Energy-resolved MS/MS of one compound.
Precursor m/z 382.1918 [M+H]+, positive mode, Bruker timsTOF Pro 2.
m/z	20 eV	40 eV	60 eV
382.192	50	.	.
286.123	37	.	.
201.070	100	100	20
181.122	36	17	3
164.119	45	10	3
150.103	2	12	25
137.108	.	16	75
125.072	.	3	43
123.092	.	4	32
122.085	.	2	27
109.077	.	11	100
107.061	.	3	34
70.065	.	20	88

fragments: 286.123 C12H20N3O3S+; 164.119 C9H14N3+; 150.103 C8H12N3+; 137.108 C8H13N2+; 125.072 C6H9N2O+; 123.092 C7H11N2+; 122.085 C7H10N2+; 109.077 C6H9N2+
formula: C17H27N5O3S
smiles: CCc1nn(C)c(CC)c1S(=O)(=O)NC1CCOC1c1cnn(CC)c1
